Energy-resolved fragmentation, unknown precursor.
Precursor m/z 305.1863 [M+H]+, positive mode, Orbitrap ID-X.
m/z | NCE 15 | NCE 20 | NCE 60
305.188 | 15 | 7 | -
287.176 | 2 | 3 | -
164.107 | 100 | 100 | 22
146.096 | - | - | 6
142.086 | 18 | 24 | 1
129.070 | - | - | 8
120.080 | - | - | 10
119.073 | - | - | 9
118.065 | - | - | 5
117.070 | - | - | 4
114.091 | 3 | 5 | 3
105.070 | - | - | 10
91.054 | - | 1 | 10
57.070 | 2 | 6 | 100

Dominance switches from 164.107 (C10H14NO+) to 57.070 (C4H9+) across the collision energy range.
Determine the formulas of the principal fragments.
164.107 C10H14NO+, 142.086 C7H12NO2+, 91.054 C7H7+, 57.070 C4H9+
Predicted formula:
C17H24N2O3
Candidate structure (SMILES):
CC(C)(C)C(=O)NCC(=O)N1CCOC(c2ccccc2)C1
